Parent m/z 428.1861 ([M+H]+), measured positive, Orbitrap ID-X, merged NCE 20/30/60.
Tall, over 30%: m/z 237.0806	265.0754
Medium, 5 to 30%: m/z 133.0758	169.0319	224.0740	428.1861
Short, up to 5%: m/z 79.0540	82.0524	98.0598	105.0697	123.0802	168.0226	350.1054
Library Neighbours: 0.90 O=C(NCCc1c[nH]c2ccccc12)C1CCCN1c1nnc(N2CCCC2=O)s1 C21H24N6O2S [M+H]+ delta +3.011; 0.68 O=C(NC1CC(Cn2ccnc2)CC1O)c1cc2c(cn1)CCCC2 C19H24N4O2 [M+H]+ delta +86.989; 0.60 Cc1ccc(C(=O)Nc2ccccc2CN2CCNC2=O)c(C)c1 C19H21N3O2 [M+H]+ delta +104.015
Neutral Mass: 427.1790
Formula: C20H25N7O2S
Fragments: 265.0754 C11H13N4O2S+, 237.0806 C10H13N4OS+, 133.0758 C8H9N2+, 123.0802 C8H11O+, 98.0598 C5H8NO+
Smiles: O=C(C1CCCN1c1nnc(N2CCCC2=O)s1)N1CCN(c2ccccn2)CC1
